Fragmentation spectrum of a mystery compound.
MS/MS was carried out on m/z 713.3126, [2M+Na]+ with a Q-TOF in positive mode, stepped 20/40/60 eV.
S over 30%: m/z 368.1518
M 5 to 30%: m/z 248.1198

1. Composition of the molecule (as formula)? C17H23N5OS
2. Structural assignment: Cc1ncsc1CN(C)CC1CCN(C(=O)Nc2cccnc2)C1
